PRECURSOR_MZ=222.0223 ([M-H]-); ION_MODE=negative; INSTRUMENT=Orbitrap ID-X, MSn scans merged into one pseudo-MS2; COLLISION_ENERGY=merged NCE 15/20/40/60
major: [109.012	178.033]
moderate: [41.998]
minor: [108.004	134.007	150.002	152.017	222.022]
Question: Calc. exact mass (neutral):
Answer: 223.0303
Question: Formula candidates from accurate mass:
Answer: C5H10ClN5OS (+0.5 ppm), C7H7F2NO5 (+1.6 ppm), C8H11F2NS2 (-2.3 ppm), C10H9NO3S (-3.3 ppm), C8H3F2N5O (-4.4 ppm); 6 CHNOPSFCl formulas within 5 ppm
Question: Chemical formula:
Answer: C10H9NO3S
Question: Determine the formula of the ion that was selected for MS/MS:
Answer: C10H8NO3S-
Question: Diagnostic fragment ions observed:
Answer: 41.998 = cyanate
Question: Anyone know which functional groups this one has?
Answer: carboxylic acid, benzene ring
Question: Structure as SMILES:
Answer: CC(C(=O)O)n1sc2ccccc2c1=O
